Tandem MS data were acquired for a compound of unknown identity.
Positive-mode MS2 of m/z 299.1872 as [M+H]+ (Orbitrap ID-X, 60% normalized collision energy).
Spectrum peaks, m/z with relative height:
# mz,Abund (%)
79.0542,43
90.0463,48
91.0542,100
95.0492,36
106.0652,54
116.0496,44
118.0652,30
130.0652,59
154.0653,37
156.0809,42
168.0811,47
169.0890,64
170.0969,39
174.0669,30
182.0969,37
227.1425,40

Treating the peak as [M+H]+ leaves a neutral of 299.1872 - 1.0073 = 298.1799 Da.
Mass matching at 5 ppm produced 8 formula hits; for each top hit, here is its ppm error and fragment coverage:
C17H22N4O +1.9 ppm, 100%
C14H23FN4O2 -1.9 ppm, 50%
C15H27N2O2P -3.7 ppm, 50%
C16H27ClN2O -4.3 ppm, 37%
Looks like C17H22N4O is the answer: fragments fit, +1.9 ppm, RDBE 9.
Fragments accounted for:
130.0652 C9H8N+, loss of C8H15N3O
116.0496 C8H6N+, loss of C9H17N3O
106.0652 C7H8N+, loss of C10H15N3O
91.0542 C7H7+, loss of C10H16N4O; benzyl/tropylium
90.0463 C7H6+, loss of C10H17N4O
Fragmentation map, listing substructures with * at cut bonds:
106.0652 *NCc1cccc(*)c1
91.0542 *Cc1cccc(*)c1
90.0463 *Cc1cccc(*)c1
Result: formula C17H22N4O, SMILES n1nc(C2CCCC2)cn1-c1cccc(CNC(=O)CC)c1
